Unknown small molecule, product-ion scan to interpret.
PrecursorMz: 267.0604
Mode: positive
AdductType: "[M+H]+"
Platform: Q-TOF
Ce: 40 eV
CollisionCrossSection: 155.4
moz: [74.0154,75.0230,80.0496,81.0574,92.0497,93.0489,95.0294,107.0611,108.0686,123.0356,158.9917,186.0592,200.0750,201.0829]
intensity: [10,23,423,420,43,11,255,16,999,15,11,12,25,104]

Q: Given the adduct [M+H]+, what is the neutral mass? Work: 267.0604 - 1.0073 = 266.0531 Da.
Taking C12H11FN2O2S from the 38 candidates at 10 ppm (+2.2 ppm error, RDBE 8).
The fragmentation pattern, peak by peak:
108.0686 C6H8N2+, loss of C6H4FO2S
95.0294 C6H4F+, loss of C6H8N2O2S
92.0497 C6H6N+, loss of C6H6FNO2S
80.0496 C5H6N+, loss of C7H6FNO2S
Fragmentation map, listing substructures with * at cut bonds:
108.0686 *Nc1ccc(C)nc1
95.0294 *c1ccc(F)cc1
92.0497 *c1ccc(C)nc1
80.0496 *c1ccc(*)nc1
Answer: C12H11FN2O2S, Cc1ccc(NS(=O)(=O)c2ccc(F)cc2)cn1
